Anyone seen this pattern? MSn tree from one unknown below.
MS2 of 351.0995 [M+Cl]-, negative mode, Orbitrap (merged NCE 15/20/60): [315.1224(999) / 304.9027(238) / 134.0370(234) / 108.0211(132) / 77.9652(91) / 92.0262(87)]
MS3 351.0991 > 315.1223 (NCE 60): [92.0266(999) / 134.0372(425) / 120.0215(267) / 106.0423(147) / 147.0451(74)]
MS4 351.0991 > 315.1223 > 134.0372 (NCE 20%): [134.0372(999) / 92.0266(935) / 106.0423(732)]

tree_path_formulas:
C18H20ClO5- -(ClH)-> C18H19O5- -(C10H13O3)-> C8H6O2-
Based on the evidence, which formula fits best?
C18H20O5
Top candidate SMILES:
COc1cc(OC)c(CCC(=O)c2ccc(O)cc2)c(OC)c1
State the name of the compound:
Loureirin B
